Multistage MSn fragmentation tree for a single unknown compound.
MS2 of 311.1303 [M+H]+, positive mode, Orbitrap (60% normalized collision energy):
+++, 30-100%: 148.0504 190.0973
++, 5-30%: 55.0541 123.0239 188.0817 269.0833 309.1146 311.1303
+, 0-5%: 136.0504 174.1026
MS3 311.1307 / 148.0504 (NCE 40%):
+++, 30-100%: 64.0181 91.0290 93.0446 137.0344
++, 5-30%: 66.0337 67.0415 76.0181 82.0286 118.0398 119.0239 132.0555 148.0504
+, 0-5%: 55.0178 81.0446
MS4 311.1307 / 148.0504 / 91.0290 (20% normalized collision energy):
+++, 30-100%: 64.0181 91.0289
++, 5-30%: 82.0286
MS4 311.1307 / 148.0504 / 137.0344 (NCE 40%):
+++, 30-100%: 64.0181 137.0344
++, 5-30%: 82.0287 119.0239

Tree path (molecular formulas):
C17H16FN4O+, minus C10H10FN gives C7H6N3O+, minus C2H3NO gives C5H3N2+
1. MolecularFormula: C17H15FN4O
2. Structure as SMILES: C1CCN(c2cc(-c3noc(-c4ccccc4F)n3)ccn2)C1
3. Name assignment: 4-[5-(2-FLUOROPHENYL)-1,2,4-OXADIAZOL-3-YL]-2-(PYRROLIDIN-1-YL)PYRIDINE
